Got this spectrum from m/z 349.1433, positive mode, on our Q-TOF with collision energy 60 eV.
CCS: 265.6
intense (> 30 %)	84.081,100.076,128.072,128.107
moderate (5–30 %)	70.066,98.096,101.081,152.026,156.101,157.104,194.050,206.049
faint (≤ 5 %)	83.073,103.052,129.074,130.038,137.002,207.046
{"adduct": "[M+H]+", "neutral_mass": "348.1353", "fragments": "128.107 C7H14NO+, 100.076 C5H10NO+, 84.081 C5H10N+", "diagnostic_ions": "70.066 = pyrrolinium (proline/pyrrolidine immonium)", "formula": "C17H21ClN4O2", "groups": "ester; tertiary amine; benzene ring; pyrrolidine; aryl chloride", "smiles": "CCOC(=O)C1CCCN1Cc1nnc(-c2ccc(Cl)cc2)n1C"}
